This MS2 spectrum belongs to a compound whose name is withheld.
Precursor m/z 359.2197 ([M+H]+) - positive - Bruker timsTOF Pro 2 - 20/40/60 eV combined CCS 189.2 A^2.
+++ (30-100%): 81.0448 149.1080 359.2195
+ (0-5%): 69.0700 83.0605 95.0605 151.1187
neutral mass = 358.2117
precursor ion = C18H27N6O2+
fragments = 149.1080 C9H13N2+, 83.0605 C4H7N2+, 81.0448 C4H5N2+
formula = C18H26N6O2
rdbe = 9
groups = amide; tertiary amine; pyrrolidine; pyrazole
name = N-{1-[(1-cyclopentyl-1H-pyrazol-3-yl)methyl]-3-(3-methyl-1,2,4-oxadiazol-5-yl)pyrrolidin-3-yl}acetamide
smiles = CC(=O)NC1(c2nc(C)no2)CCN(Cc2ccn(C3CCCC3)n2)C1
